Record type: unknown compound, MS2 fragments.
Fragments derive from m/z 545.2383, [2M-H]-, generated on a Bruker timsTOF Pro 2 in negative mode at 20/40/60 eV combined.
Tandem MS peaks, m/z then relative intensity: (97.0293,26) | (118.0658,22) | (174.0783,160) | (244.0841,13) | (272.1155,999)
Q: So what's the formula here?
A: C13H15N5O2
Q: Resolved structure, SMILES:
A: O=C(Nc1ccc(Cc2nnn[nH]2)cc1)C1(O)CCC1
